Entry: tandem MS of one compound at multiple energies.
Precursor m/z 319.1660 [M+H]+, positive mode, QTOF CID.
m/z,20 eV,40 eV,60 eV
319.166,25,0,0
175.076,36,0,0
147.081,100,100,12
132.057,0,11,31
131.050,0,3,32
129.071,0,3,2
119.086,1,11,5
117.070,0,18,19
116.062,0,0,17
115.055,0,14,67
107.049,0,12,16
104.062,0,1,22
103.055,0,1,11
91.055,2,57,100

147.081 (C10H11O+) dominates at low energy and 91.055 (C7H7+) at high energy.
Which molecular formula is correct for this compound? C17H22N2O4. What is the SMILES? CNC(=O)C1CN(C(=O)C2(c3cccc(OC)c3)CC2)CCO1. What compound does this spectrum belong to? 4-[1-(3-methoxyphenyl)cyclopropanecarbonyl]-N-methylmorpholine-2-carboxamide.
